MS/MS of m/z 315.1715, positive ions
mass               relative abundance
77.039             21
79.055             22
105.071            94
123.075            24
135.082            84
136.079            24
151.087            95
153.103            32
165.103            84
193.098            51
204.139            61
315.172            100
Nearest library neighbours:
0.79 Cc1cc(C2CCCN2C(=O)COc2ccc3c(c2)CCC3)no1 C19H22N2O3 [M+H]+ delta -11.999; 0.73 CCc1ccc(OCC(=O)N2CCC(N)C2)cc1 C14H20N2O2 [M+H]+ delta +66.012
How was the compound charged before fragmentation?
[M+H]+
Formula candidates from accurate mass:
C11H28ClN4O2P (+1.2 ppm), C18H22N2O3 (+3.8 ppm), C15H23F5O (-8.5 ppm), C23H22O (-9.0 ppm); 36 CHNOPSFCl formulas within 10 ppm
Best-fit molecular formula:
C18H22N2O3
The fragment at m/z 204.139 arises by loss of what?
C5H5NO2
Propose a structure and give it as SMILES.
Cc1ccc(OCC(=O)N2CCCC2c2cc(C)on2)c(C)c1
Instrument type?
Bruker timsTOF Pro 2
Which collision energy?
20/40/60 eV combined
Collision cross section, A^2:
177.2
